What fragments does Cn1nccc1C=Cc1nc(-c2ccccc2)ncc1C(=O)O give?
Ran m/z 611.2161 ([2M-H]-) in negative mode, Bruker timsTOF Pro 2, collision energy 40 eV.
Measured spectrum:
(67.0312,8) | (234.1037,8) | (261.1144,100) | (305.1029,10)
